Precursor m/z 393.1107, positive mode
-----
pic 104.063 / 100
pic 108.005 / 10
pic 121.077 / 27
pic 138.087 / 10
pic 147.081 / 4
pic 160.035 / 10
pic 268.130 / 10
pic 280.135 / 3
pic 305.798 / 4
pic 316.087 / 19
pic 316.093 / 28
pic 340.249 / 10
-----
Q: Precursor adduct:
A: [M+H]+
Q: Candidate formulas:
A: C18H20N2O6S (-2.0 ppm), C11H20ClF3N6O2S (+6.4 ppm), C14H26Cl2O8 (+7.5 ppm); 183 CHNOPSFCl formulas within 10 ppm
Q: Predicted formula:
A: C18H20N2O6S
Q: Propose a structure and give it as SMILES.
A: c1cc(CCNC(C)=O)cc(S(=O)(=O)Nc2cccc(C(=O)O)c2)c1OC
Q: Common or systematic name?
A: 3-[5-(2-acetamidoethyl)-2-methoxybenzenesulfonamido]benzoic acid
Q: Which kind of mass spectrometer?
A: Bruker timsTOF Pro 2
Q: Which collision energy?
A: 20/40/60 eV combined
Q: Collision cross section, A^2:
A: 201.4
